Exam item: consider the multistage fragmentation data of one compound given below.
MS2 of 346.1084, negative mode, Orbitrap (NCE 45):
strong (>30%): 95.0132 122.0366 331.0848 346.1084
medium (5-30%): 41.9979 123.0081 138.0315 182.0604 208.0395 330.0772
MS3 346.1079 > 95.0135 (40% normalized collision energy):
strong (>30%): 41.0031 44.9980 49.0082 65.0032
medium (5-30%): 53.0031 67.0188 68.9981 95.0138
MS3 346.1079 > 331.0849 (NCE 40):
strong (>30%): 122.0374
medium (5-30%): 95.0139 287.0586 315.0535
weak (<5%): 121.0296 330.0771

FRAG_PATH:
C21H16NO4- -(CH3)-> C20H13NO4-
Note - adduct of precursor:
[M-H]-
Neutral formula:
C21H17NO4
Enter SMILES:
c1cc2c(cc1NC(=O)c1cc(OC)cc(OC)c1)oc1ccccc12
